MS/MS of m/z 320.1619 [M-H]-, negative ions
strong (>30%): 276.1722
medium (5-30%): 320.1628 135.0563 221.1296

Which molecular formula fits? C16H23N3O4. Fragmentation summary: 276.1722 C15H22N3O2-; 135.0563 C7H7N2O-. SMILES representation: Cn1nc(C2CCCN(C(=O)OC3CCCC3)C2)cc1C(=O)O. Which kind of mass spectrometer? Bruker timsTOF Pro 2. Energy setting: stepped 20/40 eV. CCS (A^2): 186.1.
